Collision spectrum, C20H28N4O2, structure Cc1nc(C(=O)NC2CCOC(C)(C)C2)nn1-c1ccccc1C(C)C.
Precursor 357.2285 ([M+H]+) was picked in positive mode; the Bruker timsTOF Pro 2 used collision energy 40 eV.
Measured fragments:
over 30%:
228.114 [C13H14N3O+]
5 to 30%:
246.124 245.141 [C13H17N4O+]
up to 5%:
95.086 [C7H11+]
